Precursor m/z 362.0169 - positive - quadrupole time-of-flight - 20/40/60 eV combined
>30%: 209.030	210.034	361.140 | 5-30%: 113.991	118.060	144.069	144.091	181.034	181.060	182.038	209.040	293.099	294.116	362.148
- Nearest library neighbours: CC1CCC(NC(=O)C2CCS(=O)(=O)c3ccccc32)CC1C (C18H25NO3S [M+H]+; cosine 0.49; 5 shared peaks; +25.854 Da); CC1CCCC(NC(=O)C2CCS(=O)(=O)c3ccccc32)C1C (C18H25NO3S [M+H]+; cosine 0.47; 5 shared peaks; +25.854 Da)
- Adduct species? [M+H]+
- Neutral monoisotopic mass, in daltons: 361.0096
- Top-ranked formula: C12H16BrN3O3S
- What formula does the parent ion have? C12H17BrN3O3S+
- Annotated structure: Cc1c(C(=O)N2CCC(N)C2)cc(Br)cc1S(N)(=O)=O
